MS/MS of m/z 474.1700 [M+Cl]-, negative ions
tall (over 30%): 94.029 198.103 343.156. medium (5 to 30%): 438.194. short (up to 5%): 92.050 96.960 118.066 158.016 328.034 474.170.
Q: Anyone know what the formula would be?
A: C26H25N5O2
Q: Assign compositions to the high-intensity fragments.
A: 438.194 C26H24N5O2-; 343.156 C21H19N4O-; 198.103 C12H12N3-; 118.066 C8H8N-; 94.029 C5H4NO-
Q: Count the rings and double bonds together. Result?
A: 17
Q: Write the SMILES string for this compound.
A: O=C(Nc1cc(C2CC2)nn1-c1ccccc1)NC(Cn1ccccc1=O)c1ccccc1
Q: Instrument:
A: Orbitrap ID-X
Q: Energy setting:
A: NCE 15/20/60 merged
